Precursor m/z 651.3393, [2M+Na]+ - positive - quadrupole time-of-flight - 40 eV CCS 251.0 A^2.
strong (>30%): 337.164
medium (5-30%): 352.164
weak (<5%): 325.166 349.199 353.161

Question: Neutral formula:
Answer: C17H22N4O2
Question: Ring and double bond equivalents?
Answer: 9
